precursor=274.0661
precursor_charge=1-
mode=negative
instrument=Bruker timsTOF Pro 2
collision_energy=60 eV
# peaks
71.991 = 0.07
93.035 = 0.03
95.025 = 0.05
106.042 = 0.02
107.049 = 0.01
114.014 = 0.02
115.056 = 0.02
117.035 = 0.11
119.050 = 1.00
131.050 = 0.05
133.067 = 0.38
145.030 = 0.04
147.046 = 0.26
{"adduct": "[M-H]-", "formula": "C13H13N3O2S", "precursor_ion": "C13H12N3O2S-", "rdbe": "9", "smiles": "Cc1nsc(NC(=O)C2COc3ccccc3C2)n1"}
